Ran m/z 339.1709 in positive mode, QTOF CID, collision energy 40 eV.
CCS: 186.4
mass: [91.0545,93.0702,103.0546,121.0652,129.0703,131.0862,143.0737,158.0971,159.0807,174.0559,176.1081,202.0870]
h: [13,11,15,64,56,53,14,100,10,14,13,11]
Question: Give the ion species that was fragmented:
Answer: [M+H]+
Question: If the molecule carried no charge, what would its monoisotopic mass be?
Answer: 338.1630
Question: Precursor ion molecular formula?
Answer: C20H23N2O3+
Question: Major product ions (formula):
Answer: 158.0971 C11H12N+, 129.0703 C10H9+, 121.0652 C8H9O+
Question: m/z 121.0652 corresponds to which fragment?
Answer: C8H9O+
Question: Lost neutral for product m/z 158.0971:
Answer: C9H11NO3
Question: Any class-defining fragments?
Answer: 91.0545 = benzyl/tropylium
Question: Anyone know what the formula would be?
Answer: C20H22N2O3
Question: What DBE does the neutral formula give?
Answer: 11
Question: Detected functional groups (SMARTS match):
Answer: phenol, urea, benzene ring, pyrrolidine
Question: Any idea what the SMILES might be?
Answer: CC(NC(=O)N1CCC2(C1)OCc1ccccc12)c1cccc(O)c1
Question: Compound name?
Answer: N-[(1S)-1-(3-hydroxyphenyl)ethyl]-3H-spiro[2-benzofuran-1,3'-pyrrolidine]-1'-carboxamide
